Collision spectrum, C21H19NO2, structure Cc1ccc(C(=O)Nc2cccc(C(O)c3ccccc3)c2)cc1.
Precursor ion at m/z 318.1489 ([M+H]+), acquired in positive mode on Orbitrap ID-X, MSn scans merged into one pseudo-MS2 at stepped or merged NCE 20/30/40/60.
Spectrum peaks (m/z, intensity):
65.038(57), 91.054(80) (C7H7+), 109.065(16) (C7H9O+), 110.060(12), 119.049(100) (C8H7O+), 165.070(58) (C13H9+)
